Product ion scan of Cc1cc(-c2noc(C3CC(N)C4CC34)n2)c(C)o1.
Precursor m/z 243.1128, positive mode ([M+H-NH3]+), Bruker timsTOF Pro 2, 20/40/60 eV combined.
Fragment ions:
intense (>30%) at m/z 243.1129.
moderate (5-30%) at m/z 77.0391 79.0540 122.0613 171.0927 172.1009 185.0711 200.1080.
faint (<5%) at m/z 110.0604 127.0548 130.0664 182.0833 201.1032 225.1031.
CCS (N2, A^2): 150.6
